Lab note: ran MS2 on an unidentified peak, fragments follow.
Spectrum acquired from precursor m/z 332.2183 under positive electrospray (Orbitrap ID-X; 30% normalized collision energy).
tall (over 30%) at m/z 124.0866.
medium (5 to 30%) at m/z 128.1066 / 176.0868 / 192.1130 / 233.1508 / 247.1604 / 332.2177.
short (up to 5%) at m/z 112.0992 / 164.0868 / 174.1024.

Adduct [M+H]+ -> M = 332.2183 - 1.0073 = 331.2110 Da
Against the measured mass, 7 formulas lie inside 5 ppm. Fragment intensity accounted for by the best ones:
C15H29N3O5 +0.9 ppm, 74%
C16H33N3S2 -1.7 ppm, 71%
C16H25N7O -3.1 ppm, 87%
C18H28F3NO -3.9 ppm, 8%
Top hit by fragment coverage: C16H25N7O [-3.1 ppm, RDBE 8]
Fragment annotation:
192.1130 C10H14N3O+, loss of C6H12N4
124.0866 C6H10N3+, loss of C10H16N4O
Possible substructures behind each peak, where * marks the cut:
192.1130 *CC1CCC(c2nc(C3CC3)n[nH]2)O1
124.0866 *Cc1nn(CC)nc1C
The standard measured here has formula C16H25N7O and structure CCn1nc(C)c(CNCC2CCC(c3nc(C4CC4)n[nH]3)O2)n1.
